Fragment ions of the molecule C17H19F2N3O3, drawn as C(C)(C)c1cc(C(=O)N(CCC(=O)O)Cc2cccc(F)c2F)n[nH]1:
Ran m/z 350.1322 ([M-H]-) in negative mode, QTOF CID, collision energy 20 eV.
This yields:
large (over 30%)	278.1111 [C14H14F2N3O-]
medium (5 to 30%)	258.1043 [C14H13FN3O-]
small (up to 5%)	109.0765 [C6H9N2-]; 231.0941; 238.0983 [C14H12N3O-]
